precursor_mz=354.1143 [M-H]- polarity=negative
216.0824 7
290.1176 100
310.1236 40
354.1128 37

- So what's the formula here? C20H18FNO4
- Interpreted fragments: 310.1236 C19H17FNO2-; 290.1176 C19H16NO2-
- Can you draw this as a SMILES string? COc1cccc(-c2ccc(NC(=O)C3=C(C(=O)O)CCC3)c(F)c2)c1
- Which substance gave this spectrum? Vidofludimus
- Instrument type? Orbitrap ID-X
- CE: 20% (normalized)
